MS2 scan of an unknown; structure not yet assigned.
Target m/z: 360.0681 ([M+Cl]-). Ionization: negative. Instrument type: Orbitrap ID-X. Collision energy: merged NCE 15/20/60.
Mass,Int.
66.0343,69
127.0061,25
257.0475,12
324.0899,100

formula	C18H16ClN3O
smiles	O=C(CC(c1ccccc1)n1cccc1)Nc1ccc(Cl)cn1
name	N-(5-chloropyridin-2-yl)-3-phenyl-3-(1H-pyrrol-1-yl)propanamide
